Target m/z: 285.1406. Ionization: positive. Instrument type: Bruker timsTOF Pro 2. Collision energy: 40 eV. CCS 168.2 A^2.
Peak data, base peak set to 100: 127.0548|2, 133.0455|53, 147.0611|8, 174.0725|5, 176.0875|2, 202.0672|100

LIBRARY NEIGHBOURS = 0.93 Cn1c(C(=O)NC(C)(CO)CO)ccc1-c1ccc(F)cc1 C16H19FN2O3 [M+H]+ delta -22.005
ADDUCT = [M+H-H2O]+
CANDIDATE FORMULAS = C14H20F2N2O3 (-1.0 ppm), C17H19FN2O2 (+2.8 ppm), C11H21F3N2O4 (-4.8 ppm); 29 CHNOPSFCl formulas within 10 ppm
FORMULA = C17H19FN2O2
FRAGMENTS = 202.0672 C12H9FNO+, 174.0725 C11H9FN+
SMILES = Cn1c(C(=O)NCC2(CO)CC2)ccc1-c1ccc(F)cc1
